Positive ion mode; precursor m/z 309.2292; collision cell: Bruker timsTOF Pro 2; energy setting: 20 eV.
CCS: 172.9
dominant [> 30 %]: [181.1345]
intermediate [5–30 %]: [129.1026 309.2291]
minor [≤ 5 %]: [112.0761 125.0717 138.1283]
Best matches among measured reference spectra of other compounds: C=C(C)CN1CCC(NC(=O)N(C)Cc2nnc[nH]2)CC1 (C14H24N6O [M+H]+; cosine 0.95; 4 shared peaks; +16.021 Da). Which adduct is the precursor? [M+H]+. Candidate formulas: C9H28N10S (0.0 ppm), C16H28N4O2 (+2.3 ppm), C15H32O6 (+6.6 ppm); 10 CHNOPSFCl formulas within 10 ppm. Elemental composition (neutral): C16H28N4O2. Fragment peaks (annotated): 181.1345 C10H17N2O+; 129.1026 C6H13N2O+. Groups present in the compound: amide; tertiary amine; urea; piperidine. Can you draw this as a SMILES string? C=C(C)CN1CCC(NC(=O)N2CCC(C(N)=O)CC2)CC1.
